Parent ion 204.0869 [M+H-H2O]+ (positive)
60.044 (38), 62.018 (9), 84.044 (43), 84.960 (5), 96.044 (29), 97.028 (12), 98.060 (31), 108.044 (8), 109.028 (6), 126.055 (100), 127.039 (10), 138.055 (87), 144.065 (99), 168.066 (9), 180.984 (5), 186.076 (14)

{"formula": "C8H15NO6", "fragments": "144.065 C6H10NO3+; 138.055 C7H8NO2+; 126.055 C6H8NO2+", "rdbe": "2", "class": "Organooxygen compounds / Carbohydrates and carbohydrate conjugates", "np_class": "Carbohydrates > Aminosugars and aminoglycosides", "smiles": "CC(=O)NC1C(O)OC(CO)C(O)C1O", "reported_from": "Homo sapiens, Escherichia coli, Caenorhabditis elegans", "instrument": "Orbitrap ID-X", "collision_energy": "NCE 20%"}
